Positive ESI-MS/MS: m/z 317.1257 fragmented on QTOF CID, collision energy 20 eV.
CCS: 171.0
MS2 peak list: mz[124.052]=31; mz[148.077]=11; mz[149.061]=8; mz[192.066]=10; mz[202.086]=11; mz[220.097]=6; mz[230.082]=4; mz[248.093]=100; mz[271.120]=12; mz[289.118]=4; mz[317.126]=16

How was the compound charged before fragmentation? [M+H]+. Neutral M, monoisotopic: 316.1172. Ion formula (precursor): C15H17N4O4+. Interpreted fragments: 271.120 C14H15N4O2+, 248.093 C13H14NO4+, 202.086 C12H12NO2+, 148.077 C9H10NO+, 124.052 C5H6N3O+. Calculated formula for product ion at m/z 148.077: C9H10NO+. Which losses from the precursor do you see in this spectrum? CH2O2 (formic acid (or H2O + CO)) to 271.120. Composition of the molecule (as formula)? C15H16N4O4. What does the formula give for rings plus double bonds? 10. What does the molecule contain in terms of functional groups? carboxylic acid; amide; benzene ring. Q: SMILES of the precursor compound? O=C(O)C1c2ccccc2OCCN1C(=O)CCn1ccnn1.
